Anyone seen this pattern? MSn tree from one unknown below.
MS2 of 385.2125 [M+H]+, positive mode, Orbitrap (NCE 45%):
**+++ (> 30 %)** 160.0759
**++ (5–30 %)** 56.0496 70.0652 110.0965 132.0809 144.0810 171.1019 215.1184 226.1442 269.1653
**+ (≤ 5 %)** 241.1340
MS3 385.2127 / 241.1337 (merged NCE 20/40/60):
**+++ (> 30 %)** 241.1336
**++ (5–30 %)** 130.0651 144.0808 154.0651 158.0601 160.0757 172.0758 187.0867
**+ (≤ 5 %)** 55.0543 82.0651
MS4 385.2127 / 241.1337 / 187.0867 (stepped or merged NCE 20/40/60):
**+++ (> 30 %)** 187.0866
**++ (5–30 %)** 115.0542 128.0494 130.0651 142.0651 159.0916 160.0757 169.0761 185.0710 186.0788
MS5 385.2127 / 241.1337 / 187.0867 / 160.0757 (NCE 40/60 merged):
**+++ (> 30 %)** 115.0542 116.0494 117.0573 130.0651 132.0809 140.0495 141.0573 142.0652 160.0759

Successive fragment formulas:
C22H29N2O4+, minus C7H12O3 gives C15H17N2O+, minus C4H6 gives C11H11N2O+, minus CHN gives C10H10NO+
formula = C22H28N2O4
smiles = c12ccccc1NC(=O)C21CCN2CC(CC)C(C(=COC)C(=O)OC)CC21
main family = Rubiaceae
